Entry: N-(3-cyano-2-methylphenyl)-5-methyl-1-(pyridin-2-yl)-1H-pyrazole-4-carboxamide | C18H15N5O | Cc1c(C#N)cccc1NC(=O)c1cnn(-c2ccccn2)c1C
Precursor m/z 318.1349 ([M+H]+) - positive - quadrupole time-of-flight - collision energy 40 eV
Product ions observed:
#mass/charge	I(rel) [%]	assignment
78.035	11.5	C5H4N+
117.058	4.2	C8H7N+
119.061	7.1	C7H7N2+
131.062	5.4	C8H7N2+
145.041	14.0	C8H5N2O+
160.088	6.6	C9H10N3+
186.067	100.0	C10H8N3O+
